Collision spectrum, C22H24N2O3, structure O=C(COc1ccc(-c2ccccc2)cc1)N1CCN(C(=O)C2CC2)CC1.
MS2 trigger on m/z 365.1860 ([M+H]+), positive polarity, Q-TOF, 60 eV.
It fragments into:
68.050:43[C4H6N+] 69.034:33[C4H5O+] 69.057:5[C4H7N+] 70.065:10[C4H8N+] 77.038:5[C6H5+] 85.076:16[C4H9N2+] 87.092:30[C4H11N2+] 99.092:21[C5H11N2+] 115.055:10 127.054:9 129.071:8 141.070:22[C11H9+] 151.055:16[C12H7+] 152.063:85[C12H8+] 153.070:97[C12H9+] 155.086:40[C12H11+] 165.071:11[C13H9+] 169.065:13[C12H9O+] 170.074:100[C12H10O+] 183.081:26[C13H11O+]
Collision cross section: 196.5
